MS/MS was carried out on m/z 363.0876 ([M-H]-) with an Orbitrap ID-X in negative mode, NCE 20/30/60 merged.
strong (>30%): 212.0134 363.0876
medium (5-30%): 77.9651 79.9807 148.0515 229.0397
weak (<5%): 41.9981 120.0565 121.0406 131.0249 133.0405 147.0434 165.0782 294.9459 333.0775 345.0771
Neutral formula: C14H16N6O4S. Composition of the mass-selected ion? C14H15N6O4S-. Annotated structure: O=c1[nH]c2ccc(S(=O)(=O)NCc3nc(C4CCCO4)n[nH]3)cc2[nH]1. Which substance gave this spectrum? 2-oxo-N-{[5-(oxolan-2-yl)-4H-1,2,4-triazol-3-yl]methyl}-2,3-dihydro-1H-1,3-benzodiazole-5-sulfonamide.
